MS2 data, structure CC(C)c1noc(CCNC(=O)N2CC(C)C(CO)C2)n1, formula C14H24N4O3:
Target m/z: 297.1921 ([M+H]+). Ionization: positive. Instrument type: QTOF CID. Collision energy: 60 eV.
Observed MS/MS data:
faint | 70.066 82.065 94.065 139.087
moderate | 67.055 68.050 69.070 70.029 80.049 81.057 95.048 96.044 96.081 98.098 112.077 116.108
intense | 77.039 79.055 81.070 82.029
